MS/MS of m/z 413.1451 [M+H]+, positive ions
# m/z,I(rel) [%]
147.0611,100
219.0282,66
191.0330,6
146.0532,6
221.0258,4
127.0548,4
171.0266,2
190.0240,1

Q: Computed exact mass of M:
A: 412.1369
Q: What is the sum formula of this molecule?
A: C21H21FN4O2S
Q: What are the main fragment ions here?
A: 219.0282 C12H8FOS+, 191.0330 C11H8FS+
Q: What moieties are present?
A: amide, methoxy, benzene ring, piperazine, thiophene, pyrimidine, aryl fluoride
Q: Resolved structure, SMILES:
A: COc1ccnc(N2CCN(C(=O)c3cc(C)c(-c4ccc(F)cc4)s3)CC2)n1
Q: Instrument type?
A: Bruker timsTOF Pro 2
Q: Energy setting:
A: 60 eV
Q: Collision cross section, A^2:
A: 194.9
